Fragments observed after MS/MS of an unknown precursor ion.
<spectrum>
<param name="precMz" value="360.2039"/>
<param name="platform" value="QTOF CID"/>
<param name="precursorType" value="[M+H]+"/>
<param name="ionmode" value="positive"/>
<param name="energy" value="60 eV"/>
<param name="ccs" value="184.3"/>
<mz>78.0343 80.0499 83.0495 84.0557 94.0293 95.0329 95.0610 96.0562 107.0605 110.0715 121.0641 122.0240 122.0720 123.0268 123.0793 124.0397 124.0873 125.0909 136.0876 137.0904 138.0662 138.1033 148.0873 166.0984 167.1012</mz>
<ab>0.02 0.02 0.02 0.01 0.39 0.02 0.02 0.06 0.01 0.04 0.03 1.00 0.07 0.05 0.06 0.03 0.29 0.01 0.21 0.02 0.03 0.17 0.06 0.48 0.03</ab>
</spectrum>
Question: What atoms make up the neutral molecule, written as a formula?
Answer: C18H25N5O3
Question: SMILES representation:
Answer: Cc1n[nH]c(C2CCOC2CN(C)C(=O)c2cccnc2OC(C)C)n1
